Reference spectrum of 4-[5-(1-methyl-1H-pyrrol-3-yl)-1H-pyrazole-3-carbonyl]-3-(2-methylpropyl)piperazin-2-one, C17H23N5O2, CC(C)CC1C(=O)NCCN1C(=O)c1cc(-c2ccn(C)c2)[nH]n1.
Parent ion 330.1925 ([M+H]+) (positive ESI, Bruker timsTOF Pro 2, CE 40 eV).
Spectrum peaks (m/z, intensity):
strong (>30%): 217.1085 174.0665 173.0823 118.0655
medium (5-30%): 119.0617 112.1125
weak (<5%): 284.1874 117.0577 91.0547
